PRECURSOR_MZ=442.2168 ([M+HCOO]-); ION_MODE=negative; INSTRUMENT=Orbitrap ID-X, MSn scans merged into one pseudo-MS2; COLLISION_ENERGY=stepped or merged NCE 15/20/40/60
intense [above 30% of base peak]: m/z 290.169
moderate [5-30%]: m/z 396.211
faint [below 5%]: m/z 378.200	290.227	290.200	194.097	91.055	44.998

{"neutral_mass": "397.2188", "precursor_ion": "C24H32N3O3S-", "fragments": "396.211 C23H30N3OS-, 378.200 C23H28N3S-, 290.169 C16H24N3S-", "neutral_losses": "CH2O2 (formic acid from the adduct) to 396.211", "formula": "C23H31N3OS", "rdbe": "10", "groups": "alcohol; tertiary amine; benzene ring", "smiles": "CN(C)C1CCCCC1NC(=S)NC(c1ccccc1)C(O)c1ccccc1"}
